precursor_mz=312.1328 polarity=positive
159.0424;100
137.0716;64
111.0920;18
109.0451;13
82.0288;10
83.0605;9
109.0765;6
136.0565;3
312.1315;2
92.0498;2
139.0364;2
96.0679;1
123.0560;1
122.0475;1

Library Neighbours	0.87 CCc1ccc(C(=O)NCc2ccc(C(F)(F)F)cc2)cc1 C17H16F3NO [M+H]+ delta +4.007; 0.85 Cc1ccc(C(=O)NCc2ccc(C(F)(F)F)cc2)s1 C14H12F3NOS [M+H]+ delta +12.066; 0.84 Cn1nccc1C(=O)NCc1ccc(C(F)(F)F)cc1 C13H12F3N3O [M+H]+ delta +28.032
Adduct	[M+H]+
Candidate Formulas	C15H16F3N3O (+3.1 ppm), C13H21N5S2 (+5.4 ppm), C18H15F2N3 (+6.8 ppm), C10H17N9OS (-6.9 ppm), C8H13F4N9 (+8.1 ppm); 36 CHNOPSFCl formulas within 10 ppm
Formula	C15H16F3N3O
Fragments	159.0424 C8H6F3+; 137.0716 C7H9N2O+; 111.0920 C6H11N2+; 109.0451 C7H6F+; 83.0605 C4H7N2+
Groups	amide, benzene ring, pyrazole, trifluoromethyl
Smiles	CCc1nn(C)cc1C(=O)NCc1ccccc1C(F)(F)F
Instrument	Bruker timsTOF Pro 2
Collision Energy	40 eV
Ccs	172.3
